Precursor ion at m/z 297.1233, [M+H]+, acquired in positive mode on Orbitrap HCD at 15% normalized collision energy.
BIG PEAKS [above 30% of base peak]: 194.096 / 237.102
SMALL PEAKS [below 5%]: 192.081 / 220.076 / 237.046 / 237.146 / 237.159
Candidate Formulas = C17H16N2O3 (-0.2 ppm), C9H18ClFN6O2 (-1.2 ppm), C14H20ClF3O (+1.8 ppm), C13H20F3O2P (+2.4 ppm); 18 CHNOPSFCl formulas within 5 ppm
Formula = C17H16N2O3
Fragments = 237.102 C15H13N2O+, 194.096 C14H12N+
Class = Dibenzazepines
Smiles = c12ccccc1N(C(N)=O)c1ccccc1C(OC(C)=O)C2
Name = Eslicarbazepine acetate
